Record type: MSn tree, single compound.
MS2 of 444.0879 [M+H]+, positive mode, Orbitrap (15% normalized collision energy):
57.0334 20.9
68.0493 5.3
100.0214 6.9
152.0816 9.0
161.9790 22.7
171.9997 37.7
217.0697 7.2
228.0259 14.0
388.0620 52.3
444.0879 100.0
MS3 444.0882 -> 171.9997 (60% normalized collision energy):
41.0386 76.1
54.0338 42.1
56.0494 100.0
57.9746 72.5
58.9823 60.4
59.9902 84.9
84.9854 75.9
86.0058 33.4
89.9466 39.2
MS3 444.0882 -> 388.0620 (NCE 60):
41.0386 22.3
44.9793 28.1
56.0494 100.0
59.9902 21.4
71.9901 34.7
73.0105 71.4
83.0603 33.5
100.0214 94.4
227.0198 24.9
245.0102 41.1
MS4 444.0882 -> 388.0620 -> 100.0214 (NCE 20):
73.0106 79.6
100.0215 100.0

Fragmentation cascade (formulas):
C16H17F3N7OS2+ -(C11H11F3N4O)-> C5H6N3S2+
C16H17F3N7OS2+ -(C3H4O)-> C13H13F3N7S2+
- Which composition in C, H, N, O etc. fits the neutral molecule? C16H16F3N7OS2
- Which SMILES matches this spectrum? CCC(=O)N(c1nnc(Sc2nn3c(C(F)(F)F)nnc3c(C)c2C)s1)C1CC1
